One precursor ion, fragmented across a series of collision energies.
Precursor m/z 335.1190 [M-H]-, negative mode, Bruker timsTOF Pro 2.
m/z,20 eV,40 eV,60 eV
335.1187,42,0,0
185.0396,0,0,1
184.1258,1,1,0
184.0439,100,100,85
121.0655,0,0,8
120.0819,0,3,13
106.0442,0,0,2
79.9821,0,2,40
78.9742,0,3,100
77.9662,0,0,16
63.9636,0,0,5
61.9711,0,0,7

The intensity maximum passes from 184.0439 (C8H10NO2S-) at low energy to 78.9742 (HNO2S-) at high energy.
Fragments: 184.0439 C8H10NO2S-, 79.9821 H2NO2S-, 78.9742 HNO2S-, 77.9662 NO2S-
Formula: C15H20N4O3S
Smiles: CCc1ccccc1S(=O)(=O)NCc1nnc(C2CCOC2)[nH]1
Name: 2-ethyl-N-{[5-(oxolan-3-yl)-4H-1,2,4-triazol-3-yl]methyl}benzene-1-sulfonamide
